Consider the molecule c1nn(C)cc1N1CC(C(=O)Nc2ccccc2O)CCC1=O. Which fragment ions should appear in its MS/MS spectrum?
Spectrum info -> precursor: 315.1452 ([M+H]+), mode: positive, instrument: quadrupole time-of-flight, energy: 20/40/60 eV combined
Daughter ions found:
83.062	2	C4H7N2+
108.045	2	C6H6NO+
110.072	100	C5H8N3+
124.088	2	C6H10N3+
150.103	2	C8H12N3+
160.078	3	C10H10NO+
178.096	14	C9H12N3O+
188.072	4	C11H10NO2+
206.085	26
315.146	55	C16H19N4O3+
